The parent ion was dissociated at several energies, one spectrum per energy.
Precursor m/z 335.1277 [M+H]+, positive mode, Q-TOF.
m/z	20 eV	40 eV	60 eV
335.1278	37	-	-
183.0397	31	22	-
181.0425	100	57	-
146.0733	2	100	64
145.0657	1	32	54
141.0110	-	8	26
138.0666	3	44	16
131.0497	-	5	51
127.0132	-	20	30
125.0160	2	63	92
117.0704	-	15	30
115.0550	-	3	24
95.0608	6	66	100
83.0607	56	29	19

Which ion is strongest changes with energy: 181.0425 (C10H10ClO+) at the low end, 95.0608 (C5H7N2+) at the high end.
{"formula": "C16H19ClN4O2", "smiles": "c1(Cl)ccc2c(c1)OCCCC2NC(=O)NCc1cnn(C)c1"}
